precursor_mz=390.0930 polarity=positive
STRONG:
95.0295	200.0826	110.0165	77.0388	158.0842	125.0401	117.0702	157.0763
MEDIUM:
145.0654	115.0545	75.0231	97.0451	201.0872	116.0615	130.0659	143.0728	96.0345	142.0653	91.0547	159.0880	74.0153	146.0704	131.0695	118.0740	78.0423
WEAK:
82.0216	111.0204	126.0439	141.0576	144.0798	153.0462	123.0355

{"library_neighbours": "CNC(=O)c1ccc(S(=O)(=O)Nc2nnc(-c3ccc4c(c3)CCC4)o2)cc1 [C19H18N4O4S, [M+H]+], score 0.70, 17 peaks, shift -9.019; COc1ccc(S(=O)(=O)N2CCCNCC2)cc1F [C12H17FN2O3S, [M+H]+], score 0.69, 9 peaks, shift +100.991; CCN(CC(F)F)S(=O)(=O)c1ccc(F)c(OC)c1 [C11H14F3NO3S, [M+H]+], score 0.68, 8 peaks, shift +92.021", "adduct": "[M+H]+", "candidate_formulas": "C18H16FN3O4S (+3.0 ppm), C26H15NOS (-4.4 ppm), C10H20FN5O6S2 (+4.7 ppm), C15H20FN3O4S2 (-5.7 ppm); 163 CHNOPSFCl formulas within 10 ppm", "formula": "C18H16FN3O4S", "fragments": "158.0842 C10H10N2+, 157.0763 C10H9N2+, 125.0401 C7H6FO+, 117.0702 C9H9+, 115.0545 C9H7+, 95.0295 C6H4F+, 77.0388 C6H5+, 75.0231 C6H3+", "groups": "methoxy, sulfonamide, benzene ring, aryl fluoride", "smiles": "COc1cc(S(=O)(=O)Nc2nnc(-c3ccc4c(c3)CCC4)o2)ccc1F", "instrument": "Bruker timsTOF Pro 2", "collision_energy": "60 eV", "ccs": "195.5"}
